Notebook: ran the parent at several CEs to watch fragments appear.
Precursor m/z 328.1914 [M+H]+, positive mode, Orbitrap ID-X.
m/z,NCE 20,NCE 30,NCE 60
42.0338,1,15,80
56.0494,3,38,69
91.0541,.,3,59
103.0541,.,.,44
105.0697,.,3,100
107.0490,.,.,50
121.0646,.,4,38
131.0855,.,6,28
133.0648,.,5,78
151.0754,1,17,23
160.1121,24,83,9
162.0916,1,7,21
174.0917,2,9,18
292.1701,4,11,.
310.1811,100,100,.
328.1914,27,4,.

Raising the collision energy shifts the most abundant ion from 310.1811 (C20H24NO2+) to 105.0697 (C8H9+).
{"formula": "C20H25NO3", "class": "Phenylpiperidines", "smiles": "c1cc(C(O)C(C)N2CCC(O)(c3ccccc3)CC2)ccc1O", "name": "Traxoprodil"}
